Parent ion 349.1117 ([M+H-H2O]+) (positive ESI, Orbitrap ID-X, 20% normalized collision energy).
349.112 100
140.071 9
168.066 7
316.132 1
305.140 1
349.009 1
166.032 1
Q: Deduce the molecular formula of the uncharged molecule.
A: C19H18N4O2S
Q: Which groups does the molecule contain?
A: methoxy, benzene ring, pyridine, imidazole
Q: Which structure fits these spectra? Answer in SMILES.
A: COc1ccnc(C[S+]([O-])c2nc3ccc(-n4cccc4)cc3[nH]2)c1C
